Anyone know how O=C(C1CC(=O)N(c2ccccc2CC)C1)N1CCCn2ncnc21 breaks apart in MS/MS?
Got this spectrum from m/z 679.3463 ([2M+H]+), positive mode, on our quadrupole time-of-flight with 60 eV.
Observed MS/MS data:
216.1022 100
179.0928 97
125.0827 96
207.0880 42
134.0969 39
191.0943 26
188.1091 9
188.0735 8
219.0889 6
119.0731 2
180.0893 2
Ion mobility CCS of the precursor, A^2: 269.0
